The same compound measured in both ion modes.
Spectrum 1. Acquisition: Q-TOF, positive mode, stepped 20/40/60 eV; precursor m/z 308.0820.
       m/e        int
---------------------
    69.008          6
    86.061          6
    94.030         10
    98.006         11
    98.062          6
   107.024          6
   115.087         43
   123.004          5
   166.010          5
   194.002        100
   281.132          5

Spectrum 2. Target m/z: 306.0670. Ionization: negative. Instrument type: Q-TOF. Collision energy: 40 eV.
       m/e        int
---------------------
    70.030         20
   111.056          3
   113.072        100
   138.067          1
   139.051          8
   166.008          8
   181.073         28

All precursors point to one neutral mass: 307.0747 from 308.0820 as [M+H]+, 307.0743 from 306.0670 as [M-H]-.
{"formula": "C12H13N5O3S", "fragments": "from the [M-H]- precursor, 166.008 C6H4N3OS-, 139.051 C6H7N2O2-, 113.072 C5H9N2O-, 70.030 C3H4NO-", "smiles": "NC(=O)C1CCN(C(=O)Nc2nnc(-c3ccco3)s2)C1"}
